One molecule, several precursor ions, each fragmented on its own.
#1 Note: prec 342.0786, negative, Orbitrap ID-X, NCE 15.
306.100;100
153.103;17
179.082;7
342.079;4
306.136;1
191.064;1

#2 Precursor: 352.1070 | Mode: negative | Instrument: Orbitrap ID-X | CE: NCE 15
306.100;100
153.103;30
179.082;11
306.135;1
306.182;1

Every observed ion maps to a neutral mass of 307.1092 from 342.0786 as [M+Cl]-, 307.1088 from 352.1070 as [M+HCOO]-.
FORMULA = C15H18ClN3O2
FRAGMENTS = from the [M+Cl]- precursor, 306.100 C15H17ClN3O2-, 179.082 C9H11N2O2-, 153.103 C8H13N2O-
CLASS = Benzene and substituted derivatives / N-phenylureas
SMILES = O=C(NNC(=O)C1C2CCCCC21)Nc1ccc(Cl)cc1
